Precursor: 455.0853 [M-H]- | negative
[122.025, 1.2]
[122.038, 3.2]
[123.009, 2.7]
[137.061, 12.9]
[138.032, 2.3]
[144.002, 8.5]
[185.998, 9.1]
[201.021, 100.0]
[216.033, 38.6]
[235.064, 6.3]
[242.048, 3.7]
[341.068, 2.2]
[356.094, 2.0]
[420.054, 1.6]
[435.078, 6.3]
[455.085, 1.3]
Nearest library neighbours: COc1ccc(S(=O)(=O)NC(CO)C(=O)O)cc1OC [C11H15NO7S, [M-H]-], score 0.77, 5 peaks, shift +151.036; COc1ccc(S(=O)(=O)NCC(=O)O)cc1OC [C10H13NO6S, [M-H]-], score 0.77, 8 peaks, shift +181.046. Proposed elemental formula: C20H22ClFN2O5S. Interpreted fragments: 435.078 C20H20ClN2O5S-, 242.048 C10H12NO4S-, 235.064 C12H12ClN2O-, 216.033 C8H10NO4S-, 144.002 C6H4ClFN-, 137.061 C8H9O2-. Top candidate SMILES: c1(Cl)ccc(F)c(NC(=O)C2CCN(S(=O)(=O)c3ccc(OC)c(OC)c3)CC2)c1. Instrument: Bruker timsTOF Pro 2. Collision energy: 40 eV. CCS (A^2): 194.0.
